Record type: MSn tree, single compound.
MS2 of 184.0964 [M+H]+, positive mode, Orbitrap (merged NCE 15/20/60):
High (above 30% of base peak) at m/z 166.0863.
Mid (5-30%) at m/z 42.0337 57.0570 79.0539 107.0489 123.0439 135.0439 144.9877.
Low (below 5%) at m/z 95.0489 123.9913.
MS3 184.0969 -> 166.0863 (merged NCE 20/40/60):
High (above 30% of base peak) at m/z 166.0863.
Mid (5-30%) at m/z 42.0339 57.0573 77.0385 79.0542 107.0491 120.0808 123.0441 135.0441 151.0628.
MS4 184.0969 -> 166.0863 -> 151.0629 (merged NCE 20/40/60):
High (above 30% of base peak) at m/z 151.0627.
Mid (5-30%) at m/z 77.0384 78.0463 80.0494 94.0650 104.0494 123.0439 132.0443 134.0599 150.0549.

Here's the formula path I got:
C9H14NO3+ -(H2O)-> C9H12NO2+ -(CH3)-> C8H9NO2+
Formula: C9H13NO3
Name: DL-Adrenaline
Smiles: CNCC(O)c1ccc(O)c(O)c1
Reported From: Vicia faba, Homo sapiens, Hemidesmus indicus
